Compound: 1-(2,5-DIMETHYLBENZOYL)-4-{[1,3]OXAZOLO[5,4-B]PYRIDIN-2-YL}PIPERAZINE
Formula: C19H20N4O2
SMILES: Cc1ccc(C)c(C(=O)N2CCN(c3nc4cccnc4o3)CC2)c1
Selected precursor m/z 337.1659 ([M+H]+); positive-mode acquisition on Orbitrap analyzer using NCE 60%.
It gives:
BEGIN PEAKS
79.0538 106;
95.0487 28;
103.0538 65;
105.0694 913;
123.0799 260;
133.0643 1000;
133.0756 194
END PEAKS
